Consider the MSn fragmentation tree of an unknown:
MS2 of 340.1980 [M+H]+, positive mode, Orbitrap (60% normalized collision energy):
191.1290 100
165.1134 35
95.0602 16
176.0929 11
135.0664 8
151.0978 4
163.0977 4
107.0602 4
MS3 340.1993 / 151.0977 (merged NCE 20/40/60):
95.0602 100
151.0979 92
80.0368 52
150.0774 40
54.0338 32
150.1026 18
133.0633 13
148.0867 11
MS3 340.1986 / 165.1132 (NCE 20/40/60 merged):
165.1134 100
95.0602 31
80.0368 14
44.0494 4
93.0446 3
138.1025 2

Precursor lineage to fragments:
C16H22N9+, minus C9H11N5 gives C7H11N4+
C16H22N9+, minus C8H9N5 gives C8H13N4+
Molecular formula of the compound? C16H21N9. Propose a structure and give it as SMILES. c12ccc(N3CCN(c4cc(N(C)C)ncn4)CC3)nn1c(C)nn2.
